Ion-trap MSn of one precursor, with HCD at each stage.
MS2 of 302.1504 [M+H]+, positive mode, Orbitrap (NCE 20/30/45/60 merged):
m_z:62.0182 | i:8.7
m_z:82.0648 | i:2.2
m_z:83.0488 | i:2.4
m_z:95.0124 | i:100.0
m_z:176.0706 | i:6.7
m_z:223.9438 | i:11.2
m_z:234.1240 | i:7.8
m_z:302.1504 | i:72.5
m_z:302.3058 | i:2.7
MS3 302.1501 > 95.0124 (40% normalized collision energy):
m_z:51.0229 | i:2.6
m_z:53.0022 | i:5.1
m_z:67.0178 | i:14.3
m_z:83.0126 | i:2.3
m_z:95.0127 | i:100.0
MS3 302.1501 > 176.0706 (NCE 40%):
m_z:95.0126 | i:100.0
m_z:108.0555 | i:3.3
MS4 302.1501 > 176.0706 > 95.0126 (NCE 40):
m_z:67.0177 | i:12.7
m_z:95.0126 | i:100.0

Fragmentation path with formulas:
C16H20N3O3+ -(C11H17N3O)-> C5H3O2+
C16H20N3O3+ -(C6H10N2O)-> C10H10NO2+ -(C5H7N)-> C5H3O2+
Molecular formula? C16H19N3O3. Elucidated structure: O=C(c1ccco1)N1CCC(Cc2nc(C3CC3)no2)CC1. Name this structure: 4-[(3-cyclopropyl-1,2,4-oxadiazol-5-yl)methyl]-1-(furan-2-carbonyl)piperidine.
